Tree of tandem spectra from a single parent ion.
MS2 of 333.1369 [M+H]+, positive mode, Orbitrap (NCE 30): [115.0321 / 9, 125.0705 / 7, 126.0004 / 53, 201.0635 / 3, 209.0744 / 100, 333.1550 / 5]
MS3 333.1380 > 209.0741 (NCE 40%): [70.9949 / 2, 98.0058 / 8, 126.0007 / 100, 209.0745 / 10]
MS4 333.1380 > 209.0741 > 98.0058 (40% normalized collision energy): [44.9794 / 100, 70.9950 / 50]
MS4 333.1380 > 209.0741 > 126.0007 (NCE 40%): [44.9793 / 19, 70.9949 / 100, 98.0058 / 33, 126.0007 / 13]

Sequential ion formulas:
C16H21N4O2S+ -(C6H8N2O)-> C10H13N2OS+ -(C6H9NO)-> C4H4NS+
C16H21N4O2S+ -(C6H8N2O)-> C10H13N2OS+ -(C5H9N)-> C5H4NOS+
Neutral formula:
C16H20N4O2S
Resolved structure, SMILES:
Cc1cc(C)nc(OC2CCCN(C(=O)c3scnc3C)C2)n1
